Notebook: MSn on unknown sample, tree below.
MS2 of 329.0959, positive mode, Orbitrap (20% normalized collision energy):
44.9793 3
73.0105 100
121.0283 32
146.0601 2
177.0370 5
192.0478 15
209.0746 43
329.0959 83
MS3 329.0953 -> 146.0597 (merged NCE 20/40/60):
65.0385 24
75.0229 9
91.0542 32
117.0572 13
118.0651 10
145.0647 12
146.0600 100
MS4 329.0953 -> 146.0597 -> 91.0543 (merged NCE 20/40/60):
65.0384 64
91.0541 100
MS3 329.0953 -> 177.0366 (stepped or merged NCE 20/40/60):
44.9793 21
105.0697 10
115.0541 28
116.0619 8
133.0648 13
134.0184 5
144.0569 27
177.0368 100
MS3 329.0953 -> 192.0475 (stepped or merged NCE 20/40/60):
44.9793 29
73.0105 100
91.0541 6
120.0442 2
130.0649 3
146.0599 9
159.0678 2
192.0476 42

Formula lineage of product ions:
C17H17N2O3S+ -(C8H9NO2S)-> C9H8NO+ -(C2HNO)-> C7H7+
C17H17N2O3S+ -(C7H8N2O2)-> C10H9OS+
C17H17N2O3S+ -(C7H7NO2)-> C10H10NOS+
Which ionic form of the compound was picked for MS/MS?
[M+H]+
Neutral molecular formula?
C17H16N2O3S
What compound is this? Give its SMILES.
O=C(NN=Cc1cccc(OC2CSC2)c1)c1ccccc1O
